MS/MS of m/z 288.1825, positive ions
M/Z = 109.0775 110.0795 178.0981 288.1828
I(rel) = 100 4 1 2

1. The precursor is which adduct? [M+H]+
2. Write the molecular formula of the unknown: C15H21N5O
3. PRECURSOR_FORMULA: C15H22N5O+
4. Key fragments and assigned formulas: 109.0775 C6H9N2+
5. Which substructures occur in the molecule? pyridine, morpholine, pyrazole
6. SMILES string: C1CN(c2ncccc2NCc2cn(C)nc2C)CCO1
7. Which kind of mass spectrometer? Bruker timsTOF Pro 2
8. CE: 20/40/60 eV combined
9. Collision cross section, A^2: 171.3
